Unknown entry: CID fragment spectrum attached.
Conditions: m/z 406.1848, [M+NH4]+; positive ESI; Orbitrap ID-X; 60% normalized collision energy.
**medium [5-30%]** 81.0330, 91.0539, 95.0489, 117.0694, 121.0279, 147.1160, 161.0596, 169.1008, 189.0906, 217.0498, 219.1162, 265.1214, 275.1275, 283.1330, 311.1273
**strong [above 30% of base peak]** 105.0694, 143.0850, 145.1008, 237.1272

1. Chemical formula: C21H24O7
2. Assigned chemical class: Naphthopyrans
3. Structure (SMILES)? CC(=O)OC1CC2C(=O)OC(c3ccoc3)CC2(C)C2CC3CC(C(=O)O3)C12
4. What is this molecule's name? 8-epidiosbulbin E acetate
